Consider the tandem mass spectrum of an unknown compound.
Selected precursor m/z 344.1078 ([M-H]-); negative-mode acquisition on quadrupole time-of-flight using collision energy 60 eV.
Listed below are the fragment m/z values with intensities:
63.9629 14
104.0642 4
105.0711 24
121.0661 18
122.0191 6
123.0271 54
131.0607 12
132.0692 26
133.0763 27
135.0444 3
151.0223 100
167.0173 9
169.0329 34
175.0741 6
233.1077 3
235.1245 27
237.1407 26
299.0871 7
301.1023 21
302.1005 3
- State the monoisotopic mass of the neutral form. 345.1147
- formula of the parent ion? C17H18N3O3S-
- Major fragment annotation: 301.1023 C16H17N2O2S-, 169.0329 C8H9O2S-, 151.0223 C8H7OS-, 133.0763 C8H9N2-, 132.0692 C8H8N2-, 123.0271 C7H7S-, 105.0711 C8H9-, 63.9629 O2S-
- Deduce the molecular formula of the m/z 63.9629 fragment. O2S-
- Losses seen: CHNO (isocyanic acid) to 301.1023
- Molecular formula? C17H19N3O3S
- RDBE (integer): 10
- Which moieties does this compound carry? aniline nitrogen, sulfonamide, urea, benzene ring
- Deduced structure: Cc1ccc(C)c(S(=O)(=O)Nc2ccc3c(c2)CCN3C(N)=O)c1
